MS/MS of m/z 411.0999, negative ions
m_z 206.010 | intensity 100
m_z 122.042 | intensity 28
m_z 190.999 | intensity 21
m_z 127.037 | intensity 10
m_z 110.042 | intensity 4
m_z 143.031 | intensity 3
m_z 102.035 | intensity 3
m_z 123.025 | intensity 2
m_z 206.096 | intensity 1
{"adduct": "[M-H]-", "candidate_formulas": "C20H23F2O3PS (-0.4 ppm), C19H19F3N2O3S (+0.8 ppm), C14H27Cl2FO8 (+1.2 ppm), C14H23ClFN4O5P (-1.7 ppm); 239 CHNOPSFCl formulas within 10 ppm", "formula": "C19H19F3N2O3S", "fragments": "206.010 C7H6F2NO2S-, 127.037 C7H5F2-, 122.042 C7H5FN-, 110.042 C6H5FN-, 102.035 C7H4N-", "groups": "amide; sulfonamide; benzene ring; piperidine; aryl fluoride", "smiles": "O=C(Nc1ccc(F)cc1)C1CCN(S(=O)(=O)c2ccc(C(F)F)cc2)CC1", "instrument": "Bruker timsTOF Pro 2", "collision_energy": "40 eV", "ccs": "183.3"}
